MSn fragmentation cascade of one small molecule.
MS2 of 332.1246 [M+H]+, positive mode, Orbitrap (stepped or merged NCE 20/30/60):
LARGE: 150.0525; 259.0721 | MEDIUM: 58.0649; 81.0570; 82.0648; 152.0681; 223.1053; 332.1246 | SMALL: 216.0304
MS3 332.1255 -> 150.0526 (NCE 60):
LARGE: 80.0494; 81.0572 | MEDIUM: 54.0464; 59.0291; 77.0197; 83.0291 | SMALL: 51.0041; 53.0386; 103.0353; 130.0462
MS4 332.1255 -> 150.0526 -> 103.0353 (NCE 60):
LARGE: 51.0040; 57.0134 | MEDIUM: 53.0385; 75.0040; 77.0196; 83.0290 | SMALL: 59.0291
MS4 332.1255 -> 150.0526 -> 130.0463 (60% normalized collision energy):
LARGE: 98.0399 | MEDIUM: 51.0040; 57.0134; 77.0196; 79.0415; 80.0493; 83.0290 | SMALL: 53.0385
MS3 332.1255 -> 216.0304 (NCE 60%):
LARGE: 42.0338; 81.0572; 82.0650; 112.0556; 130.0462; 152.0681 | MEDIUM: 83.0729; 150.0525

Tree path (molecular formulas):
C11H21F3N3O3S+ -(C5H14N2O3S)-> C6H7F3N+ -(CH2FN)-> C5H5F2+
C11H21F3N3O3S+ -(C5H14N2O3S)-> C6H7F3N+ -(FH)-> C6H6F2N+
C11H21F3N3O3S+ -(C5H12N2O)-> C6H9F3NO2S+
Elemental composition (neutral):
C11H20F3N3O3S
Proposed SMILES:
C(=O)(CN1CC(C(F)(F)F)C(S(=O)(=O)N(C)C)C1)NCC
